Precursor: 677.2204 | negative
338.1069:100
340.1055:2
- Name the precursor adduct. [2M-H]-
- What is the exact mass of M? 339.1140
- Molecular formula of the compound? C16H21NO5S
- Which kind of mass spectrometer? Bruker timsTOF Pro 2
- Collision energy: 20 eV
- Collision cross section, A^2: 259.0
